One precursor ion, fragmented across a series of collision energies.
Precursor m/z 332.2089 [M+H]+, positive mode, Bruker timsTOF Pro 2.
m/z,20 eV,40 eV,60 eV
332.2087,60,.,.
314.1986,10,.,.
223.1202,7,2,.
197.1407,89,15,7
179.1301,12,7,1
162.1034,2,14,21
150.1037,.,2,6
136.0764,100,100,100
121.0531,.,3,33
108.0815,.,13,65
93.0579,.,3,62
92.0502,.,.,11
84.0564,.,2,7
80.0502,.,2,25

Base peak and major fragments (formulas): 197.1407 C9H17N4O+; 179.1301 C9H15N4+; 162.1034 C9H12N3+; 136.0764 C8H10NO+; 108.0815 C7H10N+; 93.0579 C6H7N+; 92.0502 C6H6N+; 80.0502 C5H6N+
Give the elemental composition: C17H25N5O2
Can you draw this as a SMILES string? CC(C)c1[nH]ccc1C(=O)NCC1CC(c2nncn2C)CC1O
